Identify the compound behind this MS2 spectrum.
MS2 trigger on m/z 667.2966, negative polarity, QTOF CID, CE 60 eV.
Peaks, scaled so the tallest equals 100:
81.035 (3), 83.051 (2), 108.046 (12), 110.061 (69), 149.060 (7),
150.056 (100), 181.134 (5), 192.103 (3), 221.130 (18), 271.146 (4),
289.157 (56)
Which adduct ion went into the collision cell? [2M-H]-. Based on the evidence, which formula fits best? C17H22N2O5. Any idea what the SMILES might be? CC1(C)CN(C(=O)C2CC2)CCN1C(=O)c1ccoc1CC(=O)O. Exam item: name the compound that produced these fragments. 2-[3-(4-cyclopropanecarbonyl-2,2-dimethylpiperazine-1-carbonyl)furan-2-yl]acetic acid.
